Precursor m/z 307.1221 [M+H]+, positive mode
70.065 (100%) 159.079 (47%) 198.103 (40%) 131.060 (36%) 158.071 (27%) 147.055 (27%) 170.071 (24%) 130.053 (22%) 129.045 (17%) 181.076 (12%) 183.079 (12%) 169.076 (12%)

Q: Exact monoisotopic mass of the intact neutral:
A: 306.1150
Q: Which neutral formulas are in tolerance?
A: C14H18N4O2S (-0.7 ppm), C12H20FN2O4P (+1.1 ppm), C22H14N2 (-2.9 ppm), C13H22O6S (+3.6 ppm), C7H21ClFN6O2P (+3.9 ppm); 22 CHNOPSFCl formulas within 5 ppm
Q: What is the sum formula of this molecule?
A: C14H18N4O2S
Q: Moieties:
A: sulfonamide; benzene ring; pyrrolidine
Q: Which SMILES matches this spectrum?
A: CN(C1CCN(c2cnc3ccccc3n2)C1)S(C)(=O)=O
Q: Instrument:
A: Orbitrap ID-X
Q: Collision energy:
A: NCE 60
